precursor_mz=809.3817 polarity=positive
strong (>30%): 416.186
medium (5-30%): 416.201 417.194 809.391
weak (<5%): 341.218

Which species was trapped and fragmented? [2M+Na]+
What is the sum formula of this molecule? C22H24FN5O
Which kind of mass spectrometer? Bruker timsTOF Pro 2
CE: 20 eV
Collision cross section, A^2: 288.5
